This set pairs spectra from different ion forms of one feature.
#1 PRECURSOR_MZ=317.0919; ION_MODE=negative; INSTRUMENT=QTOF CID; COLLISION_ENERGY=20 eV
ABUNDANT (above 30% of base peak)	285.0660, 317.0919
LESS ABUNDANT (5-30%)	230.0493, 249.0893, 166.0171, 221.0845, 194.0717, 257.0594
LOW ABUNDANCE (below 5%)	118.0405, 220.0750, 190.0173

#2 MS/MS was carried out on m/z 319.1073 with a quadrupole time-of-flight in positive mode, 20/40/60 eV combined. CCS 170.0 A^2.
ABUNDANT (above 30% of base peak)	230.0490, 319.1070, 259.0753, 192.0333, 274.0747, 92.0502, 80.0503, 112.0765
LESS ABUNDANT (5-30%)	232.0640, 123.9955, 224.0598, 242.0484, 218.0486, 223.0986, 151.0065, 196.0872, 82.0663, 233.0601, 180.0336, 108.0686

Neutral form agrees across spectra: 318.0992 from 317.0919 as [M-H]-; 318.1000 from 319.1073 as [M+H]+.
1. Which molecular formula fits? C14H15ClN6O
2. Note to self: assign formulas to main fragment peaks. from the [M+H]+ precursor, 232.0640 C12H11ClN3+; 230.0490 C12H9ClN3+; 192.0333 C9H7ClN3+; 92.0502 C6H6N+; 80.0503 C5H6N+
3. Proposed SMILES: COC1CN(c2ncc(Cl)c(C)c2C#N)CC1c1c[nH]nn1
4. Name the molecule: 5-chloro-2-[(3S,4S)-3-methoxy-4-(1H-1,2,3-triazol-4-yl)pyrrolidin-1-yl]-4-methylpyridine-3-carbonitrile
